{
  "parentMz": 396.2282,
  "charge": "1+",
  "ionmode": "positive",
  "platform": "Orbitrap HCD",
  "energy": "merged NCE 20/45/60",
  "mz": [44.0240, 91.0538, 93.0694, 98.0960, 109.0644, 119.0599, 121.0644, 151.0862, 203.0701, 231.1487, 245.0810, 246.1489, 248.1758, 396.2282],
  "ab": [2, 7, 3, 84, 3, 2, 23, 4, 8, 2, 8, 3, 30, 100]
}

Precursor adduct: [M+H]+
Best-matching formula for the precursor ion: C23H30N3O3+
What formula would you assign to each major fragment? 248.1758 C14H22N3O+, 151.0862 C8H11N2O+, 121.0644 C8H9O+, 98.0960 C6H12N+, 91.0538 C7H7+
Interpret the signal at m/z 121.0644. C8H9O+
Interpret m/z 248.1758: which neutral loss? C9H8O2
State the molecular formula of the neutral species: C23H29N3O3
Give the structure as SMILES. COc1ccccc1CC(=O)N1CCC(Cn2nc3c(cc2=O)CCCC3)CC1
